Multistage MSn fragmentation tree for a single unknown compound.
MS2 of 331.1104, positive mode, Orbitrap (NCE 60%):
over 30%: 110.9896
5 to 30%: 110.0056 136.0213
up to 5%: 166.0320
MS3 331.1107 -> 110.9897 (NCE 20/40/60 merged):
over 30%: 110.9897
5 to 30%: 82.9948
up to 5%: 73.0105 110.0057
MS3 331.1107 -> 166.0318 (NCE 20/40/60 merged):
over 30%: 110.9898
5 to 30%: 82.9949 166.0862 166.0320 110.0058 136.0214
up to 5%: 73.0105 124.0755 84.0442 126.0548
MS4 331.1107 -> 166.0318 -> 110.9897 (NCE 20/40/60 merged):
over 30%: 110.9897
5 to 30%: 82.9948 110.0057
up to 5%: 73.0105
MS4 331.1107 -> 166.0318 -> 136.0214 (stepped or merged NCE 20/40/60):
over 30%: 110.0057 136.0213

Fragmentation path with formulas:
C17H19N2O3S+ -(C12H16N2O2)-> C5H3OS+
C17H19N2O3S+ -(C9H11NO2)-> C8H8NOS+ -(C3H5N)-> C5H3OS+
C17H19N2O3S+ -(C9H11NO2)-> C8H8NOS+ -(CH2O)-> C7H6NS+
Q: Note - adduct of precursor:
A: [M+H]+
Q: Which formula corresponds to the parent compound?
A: C17H18N2O3S
Q: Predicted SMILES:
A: Cc1cc(OC2CN(C(=O)c3ccsc3)C2)cc(=O)n1C1CC1
